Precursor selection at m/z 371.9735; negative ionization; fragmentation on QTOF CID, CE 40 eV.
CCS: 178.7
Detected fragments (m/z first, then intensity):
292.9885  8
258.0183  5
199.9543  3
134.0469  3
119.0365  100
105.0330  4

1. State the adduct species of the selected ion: [M-H]-
2. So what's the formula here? C12H9Cl2N5O3S
3. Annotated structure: Clc1c(S(=O)(=O)Nc2nc3ncccn3n2)ccc(OC)c1Cl
4. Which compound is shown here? 2,3-dichloro-4-methoxy-N-{[1,2,4]triazolo[1,5-a]pyrimidin-2-yl}benzene-1-sulfonamide
